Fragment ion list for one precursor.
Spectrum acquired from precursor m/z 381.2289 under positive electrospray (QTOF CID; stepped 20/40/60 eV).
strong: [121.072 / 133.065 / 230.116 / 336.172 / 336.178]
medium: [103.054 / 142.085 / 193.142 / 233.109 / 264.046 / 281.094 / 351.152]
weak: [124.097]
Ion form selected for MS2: [M+H]+. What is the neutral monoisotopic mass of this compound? 380.2212. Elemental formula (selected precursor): C22H29N4O2+. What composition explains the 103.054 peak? C8H7+. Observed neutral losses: C2H7N (dimethylamine or ethylamine) to 336.172. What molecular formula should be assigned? C22H28N4O2. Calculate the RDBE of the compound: 11. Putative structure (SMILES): CN(C)Cc1ccc(N2CCN(C(=O)C3CCOc4ccccc43)CC2)nc1.
